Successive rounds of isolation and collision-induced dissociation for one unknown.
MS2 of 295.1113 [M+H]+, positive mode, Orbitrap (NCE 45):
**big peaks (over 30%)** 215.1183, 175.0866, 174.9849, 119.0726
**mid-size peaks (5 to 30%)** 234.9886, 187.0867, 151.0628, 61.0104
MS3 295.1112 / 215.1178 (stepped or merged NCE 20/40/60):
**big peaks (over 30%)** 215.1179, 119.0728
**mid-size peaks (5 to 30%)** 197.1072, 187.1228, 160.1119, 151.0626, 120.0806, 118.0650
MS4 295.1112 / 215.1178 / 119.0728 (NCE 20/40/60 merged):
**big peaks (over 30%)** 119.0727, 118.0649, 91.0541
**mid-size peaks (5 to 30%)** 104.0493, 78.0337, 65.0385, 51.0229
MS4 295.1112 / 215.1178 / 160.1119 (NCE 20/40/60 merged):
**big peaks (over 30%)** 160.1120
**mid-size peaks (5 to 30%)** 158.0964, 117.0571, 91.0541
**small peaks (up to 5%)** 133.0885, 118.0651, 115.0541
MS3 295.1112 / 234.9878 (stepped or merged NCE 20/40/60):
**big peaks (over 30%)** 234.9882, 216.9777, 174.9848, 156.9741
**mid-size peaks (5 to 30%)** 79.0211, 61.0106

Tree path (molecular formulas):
C14H19N2O3S+, minus CH4O2S gives C13H15N2O+, minus C5H6NO gives C8H9N+
C14H19N2O3S+, minus CH4O2S gives C13H15N2O+, minus C2HNO gives C11H14N+
Which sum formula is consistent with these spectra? C14H18N2O3S. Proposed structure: CS(=O)(=O)C1CCN(C(=O)c2ccnc(C3CC3)c2)C1.
